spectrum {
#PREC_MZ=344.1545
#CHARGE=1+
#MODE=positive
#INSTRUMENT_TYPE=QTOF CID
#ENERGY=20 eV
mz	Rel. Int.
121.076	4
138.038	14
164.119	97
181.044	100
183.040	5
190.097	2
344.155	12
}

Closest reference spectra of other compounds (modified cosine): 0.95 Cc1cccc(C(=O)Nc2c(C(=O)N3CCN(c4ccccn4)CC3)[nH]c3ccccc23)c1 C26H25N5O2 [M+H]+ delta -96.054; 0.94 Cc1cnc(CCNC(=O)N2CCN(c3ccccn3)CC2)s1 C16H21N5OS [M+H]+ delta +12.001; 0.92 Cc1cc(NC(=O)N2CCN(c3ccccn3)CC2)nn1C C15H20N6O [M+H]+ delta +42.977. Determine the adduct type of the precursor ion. [M+H]+. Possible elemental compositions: C17H27ClNO2P (+1.3 ppm), C17H21N5OS (+1.6 ppm), C13H29NO5S2 (-4.3 ppm), C9H20ClF2N9O (+7.2 ppm), C14H25N5OS2 (-8.2 ppm); 50 CHNOPSFCl formulas within 10 ppm. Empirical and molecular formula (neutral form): C17H21N5OS. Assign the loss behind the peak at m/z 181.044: C9H13N3. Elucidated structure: c1ccc(N2CCN(C(=O)NCc3nc(C4CC4)cs3)CC2)nc1.
